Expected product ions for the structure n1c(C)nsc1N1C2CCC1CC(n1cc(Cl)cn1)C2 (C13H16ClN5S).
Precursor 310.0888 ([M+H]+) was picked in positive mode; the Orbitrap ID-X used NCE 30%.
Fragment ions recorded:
over 30%: [208.090 [C10H14N3S+]]
5 to 30%: [93.070 [C7H9+] 116.028 [C3H6N3S+] 310.089 [C13H17ClN5S+]]
